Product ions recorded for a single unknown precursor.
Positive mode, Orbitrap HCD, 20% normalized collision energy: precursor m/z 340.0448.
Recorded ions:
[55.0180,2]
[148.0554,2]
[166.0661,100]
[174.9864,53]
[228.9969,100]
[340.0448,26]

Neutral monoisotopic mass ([M+H]+): 340.0448 - 1.0073 = 339.0375 Da
The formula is C14H15BrFN3O (-2.1 ppm, RDBE 8).
Subformula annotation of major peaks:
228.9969 C8H10BrN2O+, loss of C6H6FN
174.9864 C5H8BrN2+, loss of C9H8FNO
166.0661 C9H9FNO+, loss of C5H7BrN2
Solution: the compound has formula C14H15BrFN3O and SMILES Cc1c(Br)c(C)nn1CCC(=O)Nc1ccc(F)cc1.
